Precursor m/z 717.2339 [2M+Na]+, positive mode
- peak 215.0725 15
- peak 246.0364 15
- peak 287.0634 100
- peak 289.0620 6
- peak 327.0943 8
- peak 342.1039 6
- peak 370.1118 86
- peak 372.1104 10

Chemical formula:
C16H18FN5OS
Instrument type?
Bruker timsTOF Pro 2
Which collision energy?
60 eV
CCS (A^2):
252.8
